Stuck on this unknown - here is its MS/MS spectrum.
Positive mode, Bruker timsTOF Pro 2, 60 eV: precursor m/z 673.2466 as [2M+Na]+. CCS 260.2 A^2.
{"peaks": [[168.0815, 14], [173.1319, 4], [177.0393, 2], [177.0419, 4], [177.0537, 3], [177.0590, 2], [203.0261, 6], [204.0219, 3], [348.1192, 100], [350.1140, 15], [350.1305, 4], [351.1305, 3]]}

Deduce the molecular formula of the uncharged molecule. C15H23N3OS2
What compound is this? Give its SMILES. CSC1CCCCC1NC(=O)NC(c1nccs1)C1CC1
